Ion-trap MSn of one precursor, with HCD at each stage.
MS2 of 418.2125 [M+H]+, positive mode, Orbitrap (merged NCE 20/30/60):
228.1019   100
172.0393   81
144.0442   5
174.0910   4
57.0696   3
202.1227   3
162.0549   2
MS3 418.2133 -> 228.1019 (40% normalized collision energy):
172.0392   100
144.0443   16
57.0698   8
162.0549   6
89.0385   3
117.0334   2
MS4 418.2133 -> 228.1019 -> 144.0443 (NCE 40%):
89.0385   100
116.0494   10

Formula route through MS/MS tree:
C25H28N3O3+ -(C11H14N2O)-> C14H14NO2+ -(C5H8O)-> C9H6NO+
{"formula": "C25H27N3O3", "class": "Isoquinolines and derivatives / Isoquinolones and derivatives", "smiles": "CC(C)Cn1cc(C(=O)NCCc2c[nH]c3ccc(OC)cc23)c2ccccc2c1=O"}
